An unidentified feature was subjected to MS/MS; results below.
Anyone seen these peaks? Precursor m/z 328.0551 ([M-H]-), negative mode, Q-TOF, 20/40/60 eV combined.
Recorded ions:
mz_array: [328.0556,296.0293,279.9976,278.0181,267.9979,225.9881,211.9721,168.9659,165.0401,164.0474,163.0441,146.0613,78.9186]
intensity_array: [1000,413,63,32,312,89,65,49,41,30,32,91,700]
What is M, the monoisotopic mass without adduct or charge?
329.0627
Which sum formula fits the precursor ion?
C14H19BrNO3-
List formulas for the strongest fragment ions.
296.0293 C13H15BrNO2-; 267.9979 C11H11BrNO2-; 78.9186 Br-
Composition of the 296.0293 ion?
C13H15BrNO2-
Which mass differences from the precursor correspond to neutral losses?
CH4O (methanol) to 296.0293
Characteristic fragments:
78.9186 = bromide
Composition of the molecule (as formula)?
C14H20BrNO3
RDBE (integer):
5
Which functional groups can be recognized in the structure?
amide; alcohol; methoxy; benzene ring; aryl bromide
What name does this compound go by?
4-bromo-N-(2-hydroxy-4-methoxy-2-methylbutyl)-3-methylbenzamide
Please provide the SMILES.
COCCC(C)(O)CNC(=O)c1ccc(Br)c(C)c1
